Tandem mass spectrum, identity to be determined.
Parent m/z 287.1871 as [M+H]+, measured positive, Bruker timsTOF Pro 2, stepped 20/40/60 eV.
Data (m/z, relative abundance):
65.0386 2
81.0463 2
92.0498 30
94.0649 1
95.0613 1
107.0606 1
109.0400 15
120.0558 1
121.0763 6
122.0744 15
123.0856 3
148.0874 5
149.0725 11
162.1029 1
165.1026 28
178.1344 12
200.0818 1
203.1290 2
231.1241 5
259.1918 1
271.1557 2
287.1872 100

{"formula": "C16H22N4O", "smiles": "Cc1cccnc1N(C)C(=O)c1cc(C(C)(C)C)nn1C"}
